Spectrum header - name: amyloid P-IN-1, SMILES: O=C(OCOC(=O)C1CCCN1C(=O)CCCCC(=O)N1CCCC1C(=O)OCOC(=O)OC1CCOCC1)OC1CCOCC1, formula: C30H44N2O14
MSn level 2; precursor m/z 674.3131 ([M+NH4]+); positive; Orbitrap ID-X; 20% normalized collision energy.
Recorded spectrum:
M, 5-30%: 226.1075 [C11H16NO4+] 499.2309 657.2869 [C30H45N2O14+]. S, 30-100%: 266.1660 267.1692 268.1722 384.1671 [C18H26NO8+].
